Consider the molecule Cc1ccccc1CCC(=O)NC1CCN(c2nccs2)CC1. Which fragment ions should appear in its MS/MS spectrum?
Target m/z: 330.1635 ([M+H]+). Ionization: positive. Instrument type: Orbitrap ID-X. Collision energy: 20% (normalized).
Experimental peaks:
[330.1633, 100];
[184.0902, 17];
[167.0637, 10]
